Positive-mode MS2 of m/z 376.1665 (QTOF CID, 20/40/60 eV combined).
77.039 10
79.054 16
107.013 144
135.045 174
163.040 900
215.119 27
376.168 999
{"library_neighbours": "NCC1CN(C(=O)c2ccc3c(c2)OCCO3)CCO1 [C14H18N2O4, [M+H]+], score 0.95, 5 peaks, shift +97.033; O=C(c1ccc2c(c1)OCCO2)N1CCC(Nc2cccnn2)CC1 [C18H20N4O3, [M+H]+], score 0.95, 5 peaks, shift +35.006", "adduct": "[M+H]+", "candidate_formulas": "C17H24F3N3OS (0.0 ppm), C22H21N3O3 (+2.5 ppm), C16H22N7O2P (+5.2 ppm), C13H31Cl2N5OS (-9.1 ppm); 83 CHNOPSFCl formulas within 10 ppm", "formula": "C22H21N3O3", "fragments": "163.040 C9H7O3+, 135.045 C8H7O2+, 107.013 C6H3O2+", "rdbe": "14", "groups": "amide, benzene ring, pyrazole", "smiles": "C(=O)(Nc1c(C)c(C2CC2)nn1-c1ccccc1)c1ccc2c(c1)OCCO2"}
